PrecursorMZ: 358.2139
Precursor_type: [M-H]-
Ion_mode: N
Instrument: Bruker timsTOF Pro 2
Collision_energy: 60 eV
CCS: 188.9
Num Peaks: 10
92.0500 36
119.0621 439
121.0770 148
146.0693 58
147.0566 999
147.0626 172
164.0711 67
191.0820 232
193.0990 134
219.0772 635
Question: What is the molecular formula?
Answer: C20H29N3O3
Question: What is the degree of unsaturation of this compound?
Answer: 8
Question: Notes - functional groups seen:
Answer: amide; methoxy; urea; benzene ring
Question: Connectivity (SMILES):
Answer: c1ccc(NC(=O)COC)cc1CNC(=O)N1CC2CCCCCCC21
